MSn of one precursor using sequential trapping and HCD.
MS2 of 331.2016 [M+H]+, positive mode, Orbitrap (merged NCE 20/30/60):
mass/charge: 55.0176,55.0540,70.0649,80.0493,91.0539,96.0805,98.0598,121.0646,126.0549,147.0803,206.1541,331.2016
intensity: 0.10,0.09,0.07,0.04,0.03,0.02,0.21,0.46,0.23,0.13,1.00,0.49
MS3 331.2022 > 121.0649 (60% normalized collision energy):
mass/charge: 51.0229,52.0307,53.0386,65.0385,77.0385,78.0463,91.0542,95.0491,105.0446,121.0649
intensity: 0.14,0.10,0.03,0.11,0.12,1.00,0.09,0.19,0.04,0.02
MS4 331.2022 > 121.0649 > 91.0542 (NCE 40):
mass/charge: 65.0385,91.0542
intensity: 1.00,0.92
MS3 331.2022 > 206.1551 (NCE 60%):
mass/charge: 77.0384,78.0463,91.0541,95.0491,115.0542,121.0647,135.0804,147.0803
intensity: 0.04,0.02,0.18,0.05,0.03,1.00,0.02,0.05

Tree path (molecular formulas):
C19H27N2O3+ -(C11H18N2O2)-> C8H9O+ -(CH2O)-> C7H7+
C19H27N2O3+ -(C6H7NO2)-> C13H20NO+
formula: C19H26N2O3
smiles: COc1ccc(CC2CCCN(C(=O)C3CCNC(=O)C3)C2)cc1
